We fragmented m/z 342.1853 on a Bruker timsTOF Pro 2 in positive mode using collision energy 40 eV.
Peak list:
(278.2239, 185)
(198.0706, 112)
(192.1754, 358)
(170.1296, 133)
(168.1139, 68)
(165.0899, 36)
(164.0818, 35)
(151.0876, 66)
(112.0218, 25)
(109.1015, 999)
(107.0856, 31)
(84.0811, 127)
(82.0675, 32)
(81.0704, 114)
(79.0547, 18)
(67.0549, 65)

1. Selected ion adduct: [M+H]+
2. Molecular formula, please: C16H27N3O3S
3. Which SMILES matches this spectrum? O=S(=O)(CC12CCC(CC1)C2)N1CCCC(N2CCNC2=O)C1
4. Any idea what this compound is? 1-[1-({bicyclo[2.2.1]heptan-1-yl}methanesulfonyl)piperidin-3-yl]imidazolidin-2-one
